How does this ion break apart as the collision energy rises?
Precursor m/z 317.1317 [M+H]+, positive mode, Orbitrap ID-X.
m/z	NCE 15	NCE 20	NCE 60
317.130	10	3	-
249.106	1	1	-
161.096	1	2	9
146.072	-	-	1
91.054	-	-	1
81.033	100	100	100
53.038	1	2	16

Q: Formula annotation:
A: C17H20N2O2S
Q: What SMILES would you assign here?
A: CC(C)(C)c1ccc(C(=O)NC(=S)NCc2ccco2)cc1
